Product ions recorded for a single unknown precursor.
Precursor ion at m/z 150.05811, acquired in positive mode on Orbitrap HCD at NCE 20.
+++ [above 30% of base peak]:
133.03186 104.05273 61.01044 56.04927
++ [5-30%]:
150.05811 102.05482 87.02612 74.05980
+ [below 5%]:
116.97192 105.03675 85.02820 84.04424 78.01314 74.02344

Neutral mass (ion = [M+H]+): 150.05811 - 1.0073 = 149.0508 Da.
Within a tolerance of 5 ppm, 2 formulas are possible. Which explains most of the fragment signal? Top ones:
C5H11NO2S -1.4 ppm, 100%
C3H5F2N5 -3.1 ppm, 47%
Unlike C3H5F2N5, C5H11NO2S can explain m/z 104.05273, namely as C4H10NS+.
Formula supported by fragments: C5H11NO2S, -1.4 ppm, RDBE 1.
Taking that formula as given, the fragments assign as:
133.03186 C5H9O2S+, loss of ammonia (H3N)
104.05273 C4H10NS+, loss of formic acid (or H2O + CO) (CH2O2)
102.05482 C4H8NO2+, loss of methanethiol (CH4S)
87.02612 C4H7S+, loss of CH5NO2
74.05980 C3H8NO+, loss of C2H4OS
74.02344 C2H4NO2+, loss of C3H8S
61.01044 C2H5S+, loss of C3H7NO2
56.04927 C3H6N+, loss of C2H6O2S
Parts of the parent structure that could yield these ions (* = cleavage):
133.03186 *C(CCSC)C(=O)O
104.05273 *C(N)CCSC
102.05482 *CCC(N)C(=O)O
87.02612 *C(*)CCSC
Name: methionine; Formula: C5H11NO2S; SMILES: CSCCC(N)C(=O)O
What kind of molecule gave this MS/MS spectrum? Carboxylic acids and derivatives / Amino acids, peptides, and analogues
Taxa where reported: Caenorhabditis elegans, Homo sapiens and others
